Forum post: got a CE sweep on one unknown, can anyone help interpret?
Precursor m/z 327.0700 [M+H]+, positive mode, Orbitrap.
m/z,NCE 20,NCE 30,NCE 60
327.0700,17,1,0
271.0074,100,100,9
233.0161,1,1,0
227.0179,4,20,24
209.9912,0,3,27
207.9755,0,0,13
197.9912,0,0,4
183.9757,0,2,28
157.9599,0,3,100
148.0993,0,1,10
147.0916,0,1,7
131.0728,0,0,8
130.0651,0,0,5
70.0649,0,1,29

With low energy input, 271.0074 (C10H12BrN2O2+) is the prominent product ion; with high energy input, 157.9599 (C5H5BrN+) is.
- Empirical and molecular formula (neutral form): C14H19BrN2O2
- Identify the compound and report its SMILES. CC(C)(C)OC(=O)N1CCCC1c1cncc(Br)c1
- State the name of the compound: (R)-tert-butyl 2-(5-bromopyridin-3-yl)pyrrolidine-1-carboxylate
